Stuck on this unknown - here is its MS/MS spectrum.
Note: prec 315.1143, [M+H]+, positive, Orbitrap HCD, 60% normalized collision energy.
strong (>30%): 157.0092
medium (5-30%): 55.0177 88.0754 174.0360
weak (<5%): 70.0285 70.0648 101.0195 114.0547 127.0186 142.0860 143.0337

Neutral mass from [M+H]+: 315.1143 - 1.0073 = 314.1070 Da.
Within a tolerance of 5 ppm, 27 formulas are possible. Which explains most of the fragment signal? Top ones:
C10H21ClFN4O2P -1.4 ppm, 97%
C14H16F2N2O4 -2.5 ppm, 100%
C12H16ClFN6O +3.8 ppm, 84%
C9H22N4O4S2 -3.9 ppm, 97%
The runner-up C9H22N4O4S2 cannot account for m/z 101.0195, which C14H16F2N2O4 explains as C5H3F2+.
We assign C14H16F2N2O4, which fits the MS/MS peaks best (-2.5 ppm; RDBE = 7).
Top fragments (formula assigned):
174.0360 C7H6F2NO2+, loss of C7H11NO2
157.0092 C7H3F2O2+, loss of C7H14N2O2
142.0860 C7H12NO2+, loss of C7H5F2NO2
88.0754 C4H10NO+, loss of C10H7F2NO3
55.0177 C3H3O+, loss of C11H14F2N2O3
Cleaved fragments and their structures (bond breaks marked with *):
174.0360 *NC(=O)c1c(F)ccc(O)c1F
157.0092 *C(=O)c1c(F)ccc(O)c1F
142.0860 *CCC(=O)N1CCOCC1
88.0754 *N1CCOCC1
Conclusion: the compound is O=C(NCCC(=O)N1CCOCC1)c1c(F)ccc(O)c1F, formula C14H16F2N2O4.
